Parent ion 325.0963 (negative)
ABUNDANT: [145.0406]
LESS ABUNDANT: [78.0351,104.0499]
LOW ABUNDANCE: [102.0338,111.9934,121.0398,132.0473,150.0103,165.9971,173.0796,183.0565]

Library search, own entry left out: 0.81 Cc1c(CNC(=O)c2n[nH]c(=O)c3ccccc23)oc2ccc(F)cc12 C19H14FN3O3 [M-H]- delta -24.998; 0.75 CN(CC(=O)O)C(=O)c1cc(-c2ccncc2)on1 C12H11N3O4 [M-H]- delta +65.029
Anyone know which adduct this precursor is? [M-H]-
Monoisotopic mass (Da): 326.1033
Which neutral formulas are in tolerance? C15H19ClN2O4 (+0.7 ppm), C11H20FN2O6P (-2.2 ppm), C11H17F3N4O2S (+3.5 ppm), C11H15ClN8O2 (+9.0 ppm); 63 CHNOPSFCl formulas within 10 ppm
What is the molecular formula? C15H19ClN2O4
What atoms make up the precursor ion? C15H18ClN2O4-
Give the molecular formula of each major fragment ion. 145.0406 C8H5N2O-; 78.0351 C5H4N-
What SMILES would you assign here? CCOC1CC(NC(=O)c2ccncc2Cl)(C(=O)O)C1(C)C
Instrument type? Bruker timsTOF Pro 2
Energy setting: 60 eV
Collision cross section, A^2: 177.4
